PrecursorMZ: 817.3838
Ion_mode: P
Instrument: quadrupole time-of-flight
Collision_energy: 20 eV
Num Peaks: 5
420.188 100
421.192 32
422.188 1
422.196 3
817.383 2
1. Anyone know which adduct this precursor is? [2M+Na]+
2. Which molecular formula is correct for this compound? C20H26F3N3O2
